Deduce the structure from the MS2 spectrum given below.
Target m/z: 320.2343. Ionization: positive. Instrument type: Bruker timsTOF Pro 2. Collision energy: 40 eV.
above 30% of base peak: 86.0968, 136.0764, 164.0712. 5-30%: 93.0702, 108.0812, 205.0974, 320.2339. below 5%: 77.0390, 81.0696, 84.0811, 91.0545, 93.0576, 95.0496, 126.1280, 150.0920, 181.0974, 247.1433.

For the [M+H]+ case the neutral comes to 320.2343 - 1.0073 = 319.2270 Da.
Candidate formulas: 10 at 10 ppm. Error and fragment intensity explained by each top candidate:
C11H29N9S +1.1 ppm, 81%
C18H29N3O2 +3.3 ppm, 100%
C13H30ClN7 +6.0 ppm, 89%
C11H26FN9O +8.1 ppm, 39%
C23H29N -9.3 ppm, 39%
We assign C18H29N3O2, which fits the MS/MS peaks best (+3.3 ppm; RDBE = 6).
Main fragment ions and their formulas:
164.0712 C9H10NO2+, loss of C9H20N2
136.0764 C8H10NO+, loss of C10H20N2O
108.0812 C7H10N+, loss of C11H20N2O2
93.0702 C7H9+, loss of C11H21N3O2
86.0968 C5H12N+, loss of C13H18N2O2
Solution: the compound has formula C18H29N3O2 and SMILES CCN(CC)CC1CCN(C(=O)c2cc(O)nc(C(C)C)c2)C1.
